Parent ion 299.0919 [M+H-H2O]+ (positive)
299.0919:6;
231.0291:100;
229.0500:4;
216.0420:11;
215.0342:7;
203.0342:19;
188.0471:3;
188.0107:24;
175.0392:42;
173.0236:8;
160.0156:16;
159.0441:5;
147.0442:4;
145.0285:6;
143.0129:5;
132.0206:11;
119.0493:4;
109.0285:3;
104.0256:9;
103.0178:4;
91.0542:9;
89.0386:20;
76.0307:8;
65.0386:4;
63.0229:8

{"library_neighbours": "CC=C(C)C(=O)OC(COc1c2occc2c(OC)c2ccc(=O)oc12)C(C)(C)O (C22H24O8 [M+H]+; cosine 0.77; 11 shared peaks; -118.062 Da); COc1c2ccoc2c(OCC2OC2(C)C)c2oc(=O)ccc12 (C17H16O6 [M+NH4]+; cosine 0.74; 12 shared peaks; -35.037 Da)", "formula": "C17H16O6", "fragments": "231.0291 C12H7O5+, 216.0420 C12H8O4+, 215.0342 C12H7O4+, 203.0342 C11H7O4+, 188.0107 C10H4O4+, 175.0392 C10H7O3+, 173.0236 C10H5O3+, 63.0229 C5H3+", "np_class": "Shikimates and Phenylpropanoids / Coumarins", "smiles": "C=C(C)C(O)COc1c2ccoc2c(OC)c2oc(=O)ccc12", "name": "Apaensin", "reported_from": "Angelica dahurica", "instrument": "Orbitrap ID-X, MSn scans merged into one pseudo-MS2", "collision_energy": "NCE 20/30/40/60 merged"}
